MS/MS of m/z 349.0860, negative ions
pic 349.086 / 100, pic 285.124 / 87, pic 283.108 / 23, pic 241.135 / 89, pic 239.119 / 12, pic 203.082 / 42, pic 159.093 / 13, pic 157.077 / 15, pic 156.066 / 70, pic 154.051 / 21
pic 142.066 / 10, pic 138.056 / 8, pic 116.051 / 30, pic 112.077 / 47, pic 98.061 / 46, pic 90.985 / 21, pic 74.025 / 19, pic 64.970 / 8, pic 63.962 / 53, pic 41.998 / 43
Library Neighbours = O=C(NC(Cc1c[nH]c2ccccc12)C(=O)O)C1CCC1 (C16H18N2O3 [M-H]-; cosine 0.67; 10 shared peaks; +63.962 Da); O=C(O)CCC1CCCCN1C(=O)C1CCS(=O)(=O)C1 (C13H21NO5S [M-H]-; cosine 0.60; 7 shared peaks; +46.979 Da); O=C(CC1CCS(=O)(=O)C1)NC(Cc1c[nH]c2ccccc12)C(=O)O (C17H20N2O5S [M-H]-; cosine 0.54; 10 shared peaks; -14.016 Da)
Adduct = [M-H]-
Neutral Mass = 350.0936
Candidate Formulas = C16H18N2O5S (-1.0 ppm), C12H22F3O4PS (+1.2 ppm), C14H12F2N6O3 (-1.8 ppm), C9H21ClF2N6S2 (+2.0 ppm), C8H18Cl2F2N8O (-4.5 ppm); 55 CHNOPSFCl formulas within 5 ppm
Formula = C16H18N2O5S
Fragments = 285.124 C16H17N2O3-; 241.135 C15H17N2O-; 156.066 C7H10NO3-
Neutral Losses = O2S (sulfur dioxide) to 285.124
Smiles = O=C(NC(Cc1c[nH]c2ccccc12)C(=O)O)C1CCS(=O)(=O)C1
Instrument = Orbitrap ID-X, MSn scans merged into one pseudo-MS2
Collision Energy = merged NCE 20/30/40/60
